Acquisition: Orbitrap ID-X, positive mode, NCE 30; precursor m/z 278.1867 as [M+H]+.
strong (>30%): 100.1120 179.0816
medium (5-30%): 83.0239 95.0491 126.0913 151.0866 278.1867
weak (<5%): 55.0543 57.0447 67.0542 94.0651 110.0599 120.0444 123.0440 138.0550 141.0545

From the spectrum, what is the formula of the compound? C15H23N3O2. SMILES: Cc1noc(C2C(C(=O)N3CCCCCC3)C2(C)C)n1.
